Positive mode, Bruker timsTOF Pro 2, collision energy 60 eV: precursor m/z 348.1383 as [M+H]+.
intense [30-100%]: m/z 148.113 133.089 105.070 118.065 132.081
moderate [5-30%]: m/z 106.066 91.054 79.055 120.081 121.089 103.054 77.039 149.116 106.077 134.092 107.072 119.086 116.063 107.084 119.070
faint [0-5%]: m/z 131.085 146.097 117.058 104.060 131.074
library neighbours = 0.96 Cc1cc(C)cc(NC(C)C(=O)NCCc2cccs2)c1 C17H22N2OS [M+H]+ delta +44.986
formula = C17H21N3O3S
diagnostic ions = 77.039 = phenyl
smiles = Cc1ccc(C)c(NC(C)C(=O)Nc2cccc(S(N)(=O)=O)c2)c1
